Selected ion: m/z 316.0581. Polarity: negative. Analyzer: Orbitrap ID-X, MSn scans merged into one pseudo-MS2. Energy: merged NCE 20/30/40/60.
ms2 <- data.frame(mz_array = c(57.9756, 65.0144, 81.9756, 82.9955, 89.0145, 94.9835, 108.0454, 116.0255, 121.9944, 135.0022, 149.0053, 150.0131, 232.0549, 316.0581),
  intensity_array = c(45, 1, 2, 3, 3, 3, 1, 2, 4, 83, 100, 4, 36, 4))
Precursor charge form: [M-H]-
Neutral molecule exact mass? 317.0657
Formula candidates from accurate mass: C15H15N3OS2 (-0.9 ppm), C8H17Cl2N5O4 (-1.2 ppm), C10H18F2NO4PS (-2.7 ppm), C12H16NO7P (-3.3 ppm), C9H12ClF4N5O (-4.0 ppm); 32 CHNOPSFCl formulas within 5 ppm
What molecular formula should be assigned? C15H15N3OS2
Major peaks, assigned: 232.0549 C11H10N3OS-; 150.0131 C6H4N3S-; 149.0053 C6H3N3S-; 135.0022 C6H3N2S-
Connectivity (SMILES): OC(CNc1nc2cnccc2s1)(c1cccs1)C1CC1
